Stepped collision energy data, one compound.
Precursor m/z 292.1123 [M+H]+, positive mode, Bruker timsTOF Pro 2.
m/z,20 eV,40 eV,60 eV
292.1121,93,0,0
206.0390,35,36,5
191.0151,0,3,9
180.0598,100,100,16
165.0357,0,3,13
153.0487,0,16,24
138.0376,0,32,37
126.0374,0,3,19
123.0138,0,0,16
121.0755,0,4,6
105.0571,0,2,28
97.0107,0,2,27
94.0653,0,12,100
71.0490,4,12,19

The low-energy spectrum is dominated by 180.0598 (C8H10N3S+), the high-energy spectrum by 94.0653 (C6H8N+).
Main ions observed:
206.0390 C9H8N3OS+; 180.0598 C8H10N3S+; 153.0487 C7H9N2S+; 94.0653 C6H8N+; 71.0490 C4H7O+
Elemental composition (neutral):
C14H17N3O2S
Propose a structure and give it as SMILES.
C1COC(CC(=O)Nc2nc(-c3cccn3C)cs2)C1
